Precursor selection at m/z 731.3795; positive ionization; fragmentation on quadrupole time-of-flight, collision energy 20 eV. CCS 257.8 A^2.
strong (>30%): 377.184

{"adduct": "[2M+Na]+", "formula": "C21H26N2O3"}
